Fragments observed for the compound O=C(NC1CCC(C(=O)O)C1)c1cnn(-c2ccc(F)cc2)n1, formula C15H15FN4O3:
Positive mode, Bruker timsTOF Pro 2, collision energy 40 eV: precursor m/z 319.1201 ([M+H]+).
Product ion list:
BEGIN PEAKS
190.042 | 100 (C9H5FN3O+)
135.036 | 8
67.056 | 8 (C5H7+)
134.041 | 3
95.050 | 3
191.050 | 3
134.037 | 3
END PEAKS
CCS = 180.0
